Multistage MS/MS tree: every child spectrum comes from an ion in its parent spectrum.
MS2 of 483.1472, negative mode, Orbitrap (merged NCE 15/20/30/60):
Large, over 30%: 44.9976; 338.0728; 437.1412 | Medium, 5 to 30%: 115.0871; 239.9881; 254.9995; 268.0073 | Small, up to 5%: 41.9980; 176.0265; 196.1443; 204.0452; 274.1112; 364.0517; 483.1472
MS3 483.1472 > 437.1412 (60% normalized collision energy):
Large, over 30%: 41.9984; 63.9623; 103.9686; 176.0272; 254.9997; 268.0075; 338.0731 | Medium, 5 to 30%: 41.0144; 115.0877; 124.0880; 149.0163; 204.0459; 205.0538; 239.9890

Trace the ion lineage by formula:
C21H28ClN4O5S- -(CH2O2)-> C20H26ClN4O3S-
Q: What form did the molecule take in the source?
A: [M+HCOO]-
Q: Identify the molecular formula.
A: C20H27ClN4O3S
Q: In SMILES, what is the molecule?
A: CC1=C(c2ccc(Cl)cc2)S(=O)(=O)N=C1N1CCC(NC(=O)NC(C)(C)C)CC1
Q: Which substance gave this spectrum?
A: 1-{1-[5-(4-CHLOROPHENYL)-4-METHYL-1,1-DIOXIDO-3-ISOTHIAZOLYL]-4-PIPERIDINYL}-3-(2-METHYL-2-PROPANYL)UREA
